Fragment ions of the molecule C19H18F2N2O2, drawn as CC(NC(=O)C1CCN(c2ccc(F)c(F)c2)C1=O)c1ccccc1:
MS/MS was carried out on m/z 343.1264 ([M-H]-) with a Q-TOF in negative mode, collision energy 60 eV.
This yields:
93.0155, 20%;
113.0216, 100%;
128.0320, 18%;
140.0321, 4%;
152.0313, 20%;
164.0327, 7%;
166.0474, 4%;
168.0641, 20%
Collision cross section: 185.3
